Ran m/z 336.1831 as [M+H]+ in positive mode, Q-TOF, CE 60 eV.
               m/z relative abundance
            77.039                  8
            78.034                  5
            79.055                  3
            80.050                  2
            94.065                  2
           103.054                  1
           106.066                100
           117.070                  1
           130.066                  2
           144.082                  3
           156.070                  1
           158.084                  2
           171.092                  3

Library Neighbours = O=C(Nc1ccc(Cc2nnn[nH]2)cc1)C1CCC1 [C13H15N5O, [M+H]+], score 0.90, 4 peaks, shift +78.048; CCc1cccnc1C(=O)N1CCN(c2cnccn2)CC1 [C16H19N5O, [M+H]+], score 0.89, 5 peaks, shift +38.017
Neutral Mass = 335.1746
Candidate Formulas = C19H21N5O (+3.6 ppm), C11H25N7O3S (+5.6 ppm), C16H31ClNO2P (-6.8 ppm); 25 CHNOPSFCl formulas within 10 ppm
Formula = C19H21N5O
Fragments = 171.092 C11H11N2+; 106.066 C7H8N+; 79.055 C6H7+; 78.034 C5H4N+; 77.039 C6H5+
Diagnostic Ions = 77.039 = phenyl
Smiles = O=C(NCCc1ccncc1)NCCc1ccc(-n2cccn2)cc1
